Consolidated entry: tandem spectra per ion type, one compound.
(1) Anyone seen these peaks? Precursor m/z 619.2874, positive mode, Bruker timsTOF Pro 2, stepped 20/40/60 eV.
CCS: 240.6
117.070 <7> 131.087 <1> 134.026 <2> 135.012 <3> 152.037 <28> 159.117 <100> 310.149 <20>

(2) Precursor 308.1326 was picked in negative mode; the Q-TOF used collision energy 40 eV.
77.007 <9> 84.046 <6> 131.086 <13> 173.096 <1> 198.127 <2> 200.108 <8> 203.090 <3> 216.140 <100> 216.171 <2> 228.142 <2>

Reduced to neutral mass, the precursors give 309.1401 from 619.2874 as [2M+H]+; 309.1399 from 308.1326 as [M-H]-.
- Determine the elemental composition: C16H23NO3S
- Fragment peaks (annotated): from the [M-H]- precursor, 216.140 C14H18NO-; 200.108 C13H14NO-; 131.086 C10H11-; 84.046 C4H6NO-; 77.007 C2H5OS-
- Structure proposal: N(C(=O)CS(=O)CCO)C(C)c1ccc2c(c1)CCCC2
- Library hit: 2-(2-hydroxyethanesulfinyl)-N-[1-(5,6,7,8-tetrahydronaphthalen-2-yl)ethyl]acetamide
